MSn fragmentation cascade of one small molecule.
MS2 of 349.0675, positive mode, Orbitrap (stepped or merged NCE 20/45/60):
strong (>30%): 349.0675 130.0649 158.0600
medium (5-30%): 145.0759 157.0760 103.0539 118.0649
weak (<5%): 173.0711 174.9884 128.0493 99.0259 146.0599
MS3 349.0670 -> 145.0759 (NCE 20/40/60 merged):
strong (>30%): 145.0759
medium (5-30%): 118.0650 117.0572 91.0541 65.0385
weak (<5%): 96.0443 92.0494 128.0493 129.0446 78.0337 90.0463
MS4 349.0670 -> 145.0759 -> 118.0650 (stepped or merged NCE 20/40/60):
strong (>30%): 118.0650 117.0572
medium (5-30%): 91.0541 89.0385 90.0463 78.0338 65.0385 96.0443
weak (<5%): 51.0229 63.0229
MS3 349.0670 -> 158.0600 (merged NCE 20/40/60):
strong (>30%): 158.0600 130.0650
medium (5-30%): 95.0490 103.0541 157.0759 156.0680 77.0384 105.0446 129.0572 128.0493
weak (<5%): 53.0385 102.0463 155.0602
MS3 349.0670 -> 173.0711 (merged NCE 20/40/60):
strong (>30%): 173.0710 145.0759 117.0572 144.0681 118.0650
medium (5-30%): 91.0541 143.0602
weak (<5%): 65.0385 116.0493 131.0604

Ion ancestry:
C16H17N2O3S2+ -(C7H8O3S2)-> C9H9N2+ -(CHN)-> C8H8N+
C16H17N2O3S2+ -(C6H9NO2S2)-> C10H8NO+
C16H17N2O3S2+ -(C6H8O2S2)-> C10H9N2O+
Question: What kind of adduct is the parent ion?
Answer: [M+H]+
Question: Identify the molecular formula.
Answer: C16H16N2O3S2
Question: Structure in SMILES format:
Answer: CCc1ccc(S(=O)(=O)NCc2cccnc2-c2ccco2)s1
